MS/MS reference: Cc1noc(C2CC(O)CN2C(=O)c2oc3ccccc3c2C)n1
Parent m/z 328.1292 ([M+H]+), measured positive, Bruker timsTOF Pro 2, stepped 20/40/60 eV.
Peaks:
w [0-5%]: m/z 77.039 115.055 131.050 196.072
m [5-30%]: m/z 103.055 244.097 328.130
s [30-100%]: m/z 159.045
